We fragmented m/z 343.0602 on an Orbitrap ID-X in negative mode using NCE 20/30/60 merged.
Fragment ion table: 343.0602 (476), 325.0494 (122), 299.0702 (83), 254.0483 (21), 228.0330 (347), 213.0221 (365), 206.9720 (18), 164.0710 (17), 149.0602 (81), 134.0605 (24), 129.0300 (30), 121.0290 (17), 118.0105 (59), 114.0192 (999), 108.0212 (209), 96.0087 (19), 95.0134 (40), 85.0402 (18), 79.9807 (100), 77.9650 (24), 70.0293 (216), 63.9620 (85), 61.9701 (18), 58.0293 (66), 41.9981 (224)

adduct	[M-H]-
formula	C13H16N2O7S
smiles	NC(=O)CC(NS(=O)(=O)c1ccc2c(c1)OCCCO2)C(=O)O
